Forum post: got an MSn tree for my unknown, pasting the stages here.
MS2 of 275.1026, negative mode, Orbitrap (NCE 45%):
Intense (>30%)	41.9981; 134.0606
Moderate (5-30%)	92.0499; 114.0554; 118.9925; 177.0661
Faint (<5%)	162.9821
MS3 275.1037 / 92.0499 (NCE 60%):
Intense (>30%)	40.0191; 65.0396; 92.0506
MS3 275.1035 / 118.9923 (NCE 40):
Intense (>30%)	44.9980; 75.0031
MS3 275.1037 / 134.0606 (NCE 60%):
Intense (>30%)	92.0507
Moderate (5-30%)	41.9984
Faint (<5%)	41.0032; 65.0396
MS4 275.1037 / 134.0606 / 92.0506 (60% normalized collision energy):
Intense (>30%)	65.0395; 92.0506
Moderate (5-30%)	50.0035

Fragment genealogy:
C14H15N2O4-, minus C8H9NO4 gives C6H6N-
C14H15N2O4-, minus C6H7NO3 gives C8H8NO-, minus C2H2O gives C6H6N-
ADDUCT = [M-H]-
FORMULA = C14H16N2O4
SMILES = CC(=O)Nc1ccc(C(=O)NCC2(C(=O)O)CC2)cc1
